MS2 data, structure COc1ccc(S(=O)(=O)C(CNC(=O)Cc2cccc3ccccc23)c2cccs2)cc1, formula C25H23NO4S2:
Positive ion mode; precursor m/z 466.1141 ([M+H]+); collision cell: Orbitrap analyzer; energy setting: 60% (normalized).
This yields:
* (93.0569 0.07)
* (97.0103 0.05)
* (99.0259 0.12)
* (126.0367 1.00)
* (141.0695 0.83)
